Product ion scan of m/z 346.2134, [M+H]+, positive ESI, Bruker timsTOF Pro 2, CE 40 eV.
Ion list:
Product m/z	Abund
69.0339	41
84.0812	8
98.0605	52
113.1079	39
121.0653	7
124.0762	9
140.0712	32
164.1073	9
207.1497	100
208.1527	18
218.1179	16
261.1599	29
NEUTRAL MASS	345.2052
PRECURSOR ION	C19H28N3O3+
FRAGMENTS	207.1497 C12H19N2O+; 98.0605 C5H8NO+; 69.0339 C4H5O+
FORMULA	C19H27N3O3
RDBE	8
GROUPS	amide, tertiary amine, benzene ring, piperazine
SMILES	O=C(NCCC(=O)N1CCN(CCOc2ccccc2)CC1)C1CC1
NAME	N-{3-oxo-3-[4-(2-phenoxyethyl)piperazin-1-yl]propyl}cyclopropanecarboxamide
